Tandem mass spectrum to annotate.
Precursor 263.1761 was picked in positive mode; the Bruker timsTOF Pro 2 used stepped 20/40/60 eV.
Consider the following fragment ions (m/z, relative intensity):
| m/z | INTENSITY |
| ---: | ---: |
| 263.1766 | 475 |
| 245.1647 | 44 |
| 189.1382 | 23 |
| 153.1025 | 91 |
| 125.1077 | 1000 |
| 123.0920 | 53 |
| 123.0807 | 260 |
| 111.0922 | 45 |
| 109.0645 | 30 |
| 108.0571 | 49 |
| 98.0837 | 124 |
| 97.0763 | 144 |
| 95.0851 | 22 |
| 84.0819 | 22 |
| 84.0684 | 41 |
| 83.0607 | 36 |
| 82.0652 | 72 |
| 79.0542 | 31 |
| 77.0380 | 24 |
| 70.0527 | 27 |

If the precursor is [M+H]+, then M = 263.1761 - 1.0073 = 262.1688 Da.
The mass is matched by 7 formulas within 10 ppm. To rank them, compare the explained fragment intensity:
C15H22N2O2 +2.7 ppm, 100%
C8H19FN8O +8.5 ppm, 99%
C8H22N8S 0.0 ppm, 81%
Taking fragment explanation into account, C15H22N2O2 ranks highest (+2.7 ppm; RDBE 6).
What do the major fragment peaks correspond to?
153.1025 C8H13N2O+, loss of C7H10O
125.1077 C7H13N2+, loss of C8H10O2
123.0920 C7H11N2+, loss of C8H12O2
123.0807 C8H11O+, loss of C7H12N2O
98.0837 C5H10N2+, loss of C10H13O2
97.0763 C5H9N2+, loss of C10H14O2
82.0652 C5H8N+, loss of C10H15NO2
Fragment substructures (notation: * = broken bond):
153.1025 *COCCN(*)CCCCC#N
125.1077 *CCN(*)CCCCC#N
123.0920 *CCN(*)CCCCC#N
123.0807 *CC(*)c1ccc(CC)o1
Which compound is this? 5-[3-(5-ethylfuran-2-yl)morpholin-4-yl]pentanenitrile, C15H22N2O2, SMILES CCc1ccc(C2COCCN2CCCCC#N)o1.
